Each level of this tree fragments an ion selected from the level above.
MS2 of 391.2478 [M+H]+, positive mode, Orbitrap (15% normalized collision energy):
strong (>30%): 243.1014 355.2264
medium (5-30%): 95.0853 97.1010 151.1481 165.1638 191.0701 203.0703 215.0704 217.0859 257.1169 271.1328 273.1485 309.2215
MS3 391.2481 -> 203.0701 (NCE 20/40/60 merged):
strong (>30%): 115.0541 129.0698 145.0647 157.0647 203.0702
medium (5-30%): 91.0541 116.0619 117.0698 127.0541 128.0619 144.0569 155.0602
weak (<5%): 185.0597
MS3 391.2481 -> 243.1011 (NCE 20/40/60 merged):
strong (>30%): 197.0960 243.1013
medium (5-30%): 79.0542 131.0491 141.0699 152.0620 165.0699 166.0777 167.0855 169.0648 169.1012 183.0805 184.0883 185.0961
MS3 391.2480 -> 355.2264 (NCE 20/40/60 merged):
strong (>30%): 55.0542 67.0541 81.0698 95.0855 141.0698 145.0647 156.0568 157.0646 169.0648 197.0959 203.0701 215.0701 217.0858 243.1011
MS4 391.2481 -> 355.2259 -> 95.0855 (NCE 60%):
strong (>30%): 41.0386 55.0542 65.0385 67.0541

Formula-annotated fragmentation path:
C23H35O5+ -(C11H24O2)-> C12H11O3+
C23H35O5+ -(C8H20O2)-> C15H15O3+
C23H35O5+ -(H4O2)-> C23H31O3+ -(C16H20O3)-> C7H11+
1. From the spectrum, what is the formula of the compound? C23H34O5
2. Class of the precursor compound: Benzenoids > Benzene and substituted derivatives > Phenoxyacetic acid derivatives
3. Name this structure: Treprostinil
4. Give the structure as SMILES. CCCCCC(O)CCC1C(O)CC2Cc3c(cccc3OCC(=O)O)CC21
